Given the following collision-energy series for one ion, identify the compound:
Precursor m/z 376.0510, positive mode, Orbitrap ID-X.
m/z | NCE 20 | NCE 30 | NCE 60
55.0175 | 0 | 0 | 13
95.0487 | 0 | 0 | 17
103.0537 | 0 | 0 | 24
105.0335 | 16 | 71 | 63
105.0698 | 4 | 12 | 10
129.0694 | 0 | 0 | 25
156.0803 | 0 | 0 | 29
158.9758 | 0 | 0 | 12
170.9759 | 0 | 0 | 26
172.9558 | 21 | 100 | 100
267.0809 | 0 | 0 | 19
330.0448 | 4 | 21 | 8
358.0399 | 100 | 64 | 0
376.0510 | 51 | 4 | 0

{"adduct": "[M+H]+", "formula": "C19H15Cl2NO3", "smiles": "O=C(O)CCCc1nc(-c2ccc(Cl)c(Cl)c2)c(-c2ccccc2)o1"}
